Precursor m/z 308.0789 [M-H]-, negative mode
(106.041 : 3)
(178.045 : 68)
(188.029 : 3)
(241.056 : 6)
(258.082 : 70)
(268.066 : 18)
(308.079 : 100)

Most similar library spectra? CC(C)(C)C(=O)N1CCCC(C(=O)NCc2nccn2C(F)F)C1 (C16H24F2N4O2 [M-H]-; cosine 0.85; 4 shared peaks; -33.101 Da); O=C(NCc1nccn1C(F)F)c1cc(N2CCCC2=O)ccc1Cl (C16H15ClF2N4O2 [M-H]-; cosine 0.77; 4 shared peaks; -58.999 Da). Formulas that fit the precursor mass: C7H12F5N5O3 (+0.5 ppm), C13H13F2N5S (+0.7 ppm), C9H16ClF4N3O2 (-1.7 ppm), C10H14F3N5OS (-3.0 ppm); 25 CHNOPSFCl formulas within 5 ppm. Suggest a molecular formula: C13H13F2N5S. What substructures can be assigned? thiophene, imidazole, pyrimidine. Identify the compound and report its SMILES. Cc1sc2ncnc(NCc3nccn3C(F)F)c2c1C. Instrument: Orbitrap ID-X. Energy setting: 20% (normalized).
